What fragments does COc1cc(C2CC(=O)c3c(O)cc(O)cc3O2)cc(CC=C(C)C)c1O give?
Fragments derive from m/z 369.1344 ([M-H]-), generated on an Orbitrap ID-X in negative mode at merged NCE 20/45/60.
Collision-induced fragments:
65.0030 = 113
80.0265 = 36
83.0136 = 62
107.0136 = 157
108.0215 = 191
124.0164 = 29
125.0241 = 48
136.0164 = 158
151.0034 = 331
152.0113 = 23
164.0113 = 398
196.0008 = 31
202.0994 = 88
203.1073 = 36
242.0942 = 30
267.1016 = 56
269.0809 = 46
354.1086 = 69
369.1319 = 999
